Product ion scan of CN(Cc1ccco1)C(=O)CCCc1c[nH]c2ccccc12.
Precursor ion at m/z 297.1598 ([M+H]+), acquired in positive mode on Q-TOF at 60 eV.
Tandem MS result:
strong (>30%): 81.034 [C5H5O+] 130.066 [C9H8N+] 144.081 [C10H10N+]
medium (5-30%): 115.055 [C9H7+] 143.074 [C10H9N+] 167.073 [C12H9N+] 168.081 [C12H10N+]
CCS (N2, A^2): 167.4
